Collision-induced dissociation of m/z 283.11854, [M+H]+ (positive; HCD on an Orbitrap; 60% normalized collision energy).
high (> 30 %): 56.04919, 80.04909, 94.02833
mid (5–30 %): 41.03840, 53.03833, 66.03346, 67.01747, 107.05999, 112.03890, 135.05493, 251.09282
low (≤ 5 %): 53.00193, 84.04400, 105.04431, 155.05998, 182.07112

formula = C15H14N4O2
smiles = n1oc(-c2cnc(C)nc2C)nc1-c1ccccc1OC
